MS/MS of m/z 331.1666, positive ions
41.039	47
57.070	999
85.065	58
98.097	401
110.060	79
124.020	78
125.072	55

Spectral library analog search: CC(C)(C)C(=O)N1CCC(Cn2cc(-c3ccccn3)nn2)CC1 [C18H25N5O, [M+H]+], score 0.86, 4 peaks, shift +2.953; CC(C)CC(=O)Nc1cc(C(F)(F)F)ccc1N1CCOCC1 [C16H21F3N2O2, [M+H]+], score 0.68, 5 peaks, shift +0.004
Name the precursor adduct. [M+H]+
Which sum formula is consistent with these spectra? C19H18N6
What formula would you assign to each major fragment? 57.070 C4H9+; 41.039 C3H5+
SMILES: n1c(C2CCN(c3nccn4nccc34)CC2)ccc2cccnc12
MS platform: Orbitrap ID-X
Which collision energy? NCE 60%
